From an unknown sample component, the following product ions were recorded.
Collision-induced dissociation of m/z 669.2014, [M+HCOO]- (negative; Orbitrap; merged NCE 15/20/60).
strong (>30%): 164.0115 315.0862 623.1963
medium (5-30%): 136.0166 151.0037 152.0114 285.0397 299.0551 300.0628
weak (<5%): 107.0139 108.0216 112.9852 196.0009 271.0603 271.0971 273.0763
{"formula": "C29H36O15", "smiles": "COc1ccc(C=CC(=O)c2c(O)cc(OC3OC(COC4OC(C)C(O)C(O)C4O)C(O)C(O)C3O)cc2OC)cc1O", "name": "Hesperidin methylchalcone"}
